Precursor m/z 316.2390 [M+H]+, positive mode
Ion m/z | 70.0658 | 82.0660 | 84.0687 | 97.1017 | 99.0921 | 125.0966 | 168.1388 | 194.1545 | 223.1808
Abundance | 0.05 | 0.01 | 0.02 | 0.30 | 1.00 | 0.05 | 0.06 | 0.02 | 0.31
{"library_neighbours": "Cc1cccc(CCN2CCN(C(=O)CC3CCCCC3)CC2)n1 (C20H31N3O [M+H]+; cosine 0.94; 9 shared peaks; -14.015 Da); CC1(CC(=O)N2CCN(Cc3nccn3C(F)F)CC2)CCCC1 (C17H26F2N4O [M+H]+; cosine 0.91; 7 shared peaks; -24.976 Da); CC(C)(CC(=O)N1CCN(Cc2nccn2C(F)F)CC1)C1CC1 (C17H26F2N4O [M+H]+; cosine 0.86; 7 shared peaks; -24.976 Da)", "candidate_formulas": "C19H29N3O (+2.1 ppm), C9H27F2N9O (+3.4 ppm), C18H34ClNO (-3.7 ppm), C12H26FN9 (+7.0 ppm), C16H33N3OS (-8.6 ppm); 8 CHNOPSFCl formulas within 10 ppm", "formula": "C19H29N3O", "precursor_ion": "C19H30N3O+", "smiles": "O=C(CC1CCCCC1)N1CCN(CCc2ccncc2)CC1", "instrument": "Bruker timsTOF Pro 2", "collision_energy": "40 eV", "ccs": "180.3"}
